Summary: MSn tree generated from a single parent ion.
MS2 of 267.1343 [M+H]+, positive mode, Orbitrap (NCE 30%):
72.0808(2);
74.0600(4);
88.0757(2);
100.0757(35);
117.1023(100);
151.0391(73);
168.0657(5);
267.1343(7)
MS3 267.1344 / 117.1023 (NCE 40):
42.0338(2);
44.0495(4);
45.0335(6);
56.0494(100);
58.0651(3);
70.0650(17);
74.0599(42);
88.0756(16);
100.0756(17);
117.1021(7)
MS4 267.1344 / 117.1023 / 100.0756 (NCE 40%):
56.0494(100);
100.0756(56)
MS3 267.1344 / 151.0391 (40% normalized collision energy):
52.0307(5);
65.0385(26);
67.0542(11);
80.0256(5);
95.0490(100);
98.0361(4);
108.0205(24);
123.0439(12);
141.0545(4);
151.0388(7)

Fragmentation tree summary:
C13H19N2O4+, minus C8H6O3 gives C5H13N2O+, minus H3N gives C5H10NO+
C13H19N2O4+, minus C5H12N2O gives C8H7O3+
Q: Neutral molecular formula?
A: C13H18N2O4
Q: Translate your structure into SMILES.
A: COc1ccc(O)c(C(=O)NCC2CNCCO2)c1
Q: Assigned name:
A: 2-hydroxy-5-methoxy-N-[(morpholin-2-yl)methyl]benzamide
